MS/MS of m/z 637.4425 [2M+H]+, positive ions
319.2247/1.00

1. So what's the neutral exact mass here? 318.2168
2. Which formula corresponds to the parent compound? C16H26N6O
3. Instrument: Bruker timsTOF Pro 2
4. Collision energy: 40 eV
5. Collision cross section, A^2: 256.0
